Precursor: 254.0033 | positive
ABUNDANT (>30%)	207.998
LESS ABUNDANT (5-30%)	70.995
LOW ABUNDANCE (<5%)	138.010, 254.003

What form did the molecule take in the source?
[M+H]+
Formula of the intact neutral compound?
C11H8ClNO2S
Which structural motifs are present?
carboxylic acid; benzene ring; thiazole; aryl chloride
Please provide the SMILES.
O=C(O)Cc1csc(-c2ccccc2Cl)n1
Which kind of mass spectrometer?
Orbitrap ID-X
Collision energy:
30% (normalized)
